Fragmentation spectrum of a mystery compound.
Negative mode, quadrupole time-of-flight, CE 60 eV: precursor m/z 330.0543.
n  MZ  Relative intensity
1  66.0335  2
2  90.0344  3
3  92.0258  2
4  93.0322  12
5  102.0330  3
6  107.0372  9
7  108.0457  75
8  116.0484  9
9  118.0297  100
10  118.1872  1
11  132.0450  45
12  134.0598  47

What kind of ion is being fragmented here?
[M-H]-
Elemental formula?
C17H14ClNO4
Elucidated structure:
O=C(O)C1CN(C(=O)Cc2ccccc2Cl)c2ccccc2O1
